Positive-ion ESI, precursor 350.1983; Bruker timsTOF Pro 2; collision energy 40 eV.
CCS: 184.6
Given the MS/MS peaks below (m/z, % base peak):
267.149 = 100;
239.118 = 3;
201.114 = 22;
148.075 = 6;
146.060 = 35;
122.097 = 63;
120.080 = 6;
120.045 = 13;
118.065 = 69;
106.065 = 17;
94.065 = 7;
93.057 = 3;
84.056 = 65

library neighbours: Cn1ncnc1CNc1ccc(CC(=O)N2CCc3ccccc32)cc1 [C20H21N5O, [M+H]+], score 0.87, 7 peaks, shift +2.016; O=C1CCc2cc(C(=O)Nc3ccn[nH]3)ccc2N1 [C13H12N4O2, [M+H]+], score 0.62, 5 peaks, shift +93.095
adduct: [M+H]+
neutral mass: 349.1903
formula: C20H23N5O
precursor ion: C20H24N5O+
smiles: CCN(C(=O)Cc1ccc(NCc2ncnn2C)cc1)c1ccccc1
